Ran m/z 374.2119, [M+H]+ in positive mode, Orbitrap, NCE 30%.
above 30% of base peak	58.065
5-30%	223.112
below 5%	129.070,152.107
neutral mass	373.2042
formula	C25H27NO2
precursor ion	C25H28NO2+
fragments	223.112 C16H15O+, 152.107 C9H14NO+, 129.070 C10H9+, 58.065 C3H8N+
np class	Shikimates and Phenylpropanoids / Flavonoids
smiles	CCC(=C(c1ccc(O)cc1)c1ccc(OCCNC)cc1)c1ccccc1
name	Endoxifen
reported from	Homo sapiens
